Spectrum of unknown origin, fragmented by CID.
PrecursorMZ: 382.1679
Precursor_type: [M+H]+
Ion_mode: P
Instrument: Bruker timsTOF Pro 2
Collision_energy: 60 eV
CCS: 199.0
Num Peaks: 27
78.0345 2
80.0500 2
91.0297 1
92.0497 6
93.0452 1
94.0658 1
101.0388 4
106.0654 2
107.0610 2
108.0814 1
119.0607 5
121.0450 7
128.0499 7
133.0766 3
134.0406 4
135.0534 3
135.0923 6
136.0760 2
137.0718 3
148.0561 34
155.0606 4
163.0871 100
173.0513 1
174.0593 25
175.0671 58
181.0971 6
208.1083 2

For [M+H]+ the neutral molecule weighs 382.1679 - 1.0073 = 381.1606.
81 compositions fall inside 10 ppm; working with C20H20FN5O2 (+1.4 ppm; RDBE 13).
Fragment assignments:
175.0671 C10H8FN2+, loss of C10H13N3O2
174.0593 C10H7FN2+, loss of C10H14N3O2
163.0871 C9H11N2O+, loss of C11H10FN3O
155.0606 C10H7N2+, loss of C10H14FN3O2
134.0406 C8H5FN+, loss of C12H16N4O2
128.0499 C9H6N+, loss of C11H15FN4O2
119.0607 C7H7N2+, loss of C13H14FN3O2
Substructures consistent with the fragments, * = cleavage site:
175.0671 *C(c1ccc(F)cc1)c1ncc[nH]1
174.0593 *C(c1ccc(F)cc1)c1ncc[nH]1
163.0871 *c1cc(N2CCOCC2)ccn1
155.0606 *c1ccc(C(*)c2ncc[nH]2)cc1
We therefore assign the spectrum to O=C(NC(c1ccc(F)cc1)c1ncc[nH]1)c1cc(N2CCOCC2)ccn1, a compound of formula C20H20FN5O2.
